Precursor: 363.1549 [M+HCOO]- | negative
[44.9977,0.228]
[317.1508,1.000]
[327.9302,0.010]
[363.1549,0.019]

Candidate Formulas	C17H25ClF2O (+1.6 ppm), C8H21F3N8S (+1.6 ppm), C14H26ClF3O2 (-2.0 ppm), C17H22N2O4 (-4.0 ppm); 17 CHNOPSFCl formulas within 5 ppm
Formula	C17H22N2O4
Smiles	O=C1CCC(=O)N1CC(=O)NCC(C)(O)CCc1ccccc1
Name	2-(2,5-dioxopyrrolidin-1-yl)-N-(2-hydroxy-2-methyl-4-phenylbutyl)acetamide
Instrument	Orbitrap ID-X
Collision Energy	15% (normalized)
